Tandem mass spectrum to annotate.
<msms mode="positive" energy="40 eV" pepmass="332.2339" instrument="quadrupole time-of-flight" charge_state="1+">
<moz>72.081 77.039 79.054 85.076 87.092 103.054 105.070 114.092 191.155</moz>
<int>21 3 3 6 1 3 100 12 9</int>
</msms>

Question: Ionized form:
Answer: [M+H]+
Question: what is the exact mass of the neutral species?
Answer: 331.2260
Question: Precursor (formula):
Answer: C19H30N3O2+
Question: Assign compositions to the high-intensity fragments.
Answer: 114.092 C6H12NO+, 105.070 C8H9+, 72.081 C4H10N+
Question: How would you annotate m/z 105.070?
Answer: C8H9+
Question: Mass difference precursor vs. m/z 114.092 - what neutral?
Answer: C13H18N2O
Question: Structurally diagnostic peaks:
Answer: 77.039 = phenyl; 72.081 = valine immonium
Question: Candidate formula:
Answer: C19H29N3O2
Question: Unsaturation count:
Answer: 7
Question: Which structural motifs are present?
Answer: amide, tertiary amine, benzene ring, piperazine
Question: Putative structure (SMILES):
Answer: CC(=O)NC(C(=O)N1CCN(Cc2ccccc2C)CC1)C(C)C
Question: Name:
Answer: N-(3-methyl-1-{4-[(2-methylphenyl)methyl]piperazin-1-yl}-1-oxobutan-2-yl)acetamide
